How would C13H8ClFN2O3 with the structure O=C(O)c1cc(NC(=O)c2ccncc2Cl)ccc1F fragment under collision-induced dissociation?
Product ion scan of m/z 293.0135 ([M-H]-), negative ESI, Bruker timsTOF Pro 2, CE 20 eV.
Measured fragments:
111.997; 60%
116.015; 4% [C7H2NO-]
136.020; 95% [C7H3FNO-]
160.004; 9% [C8H2NO3-]
180.011; 43% [C8H3FNO3-]
249.024; 17% [C12H7ClFN2O-]
293.014; 100% [C13H7ClFN2O3-]
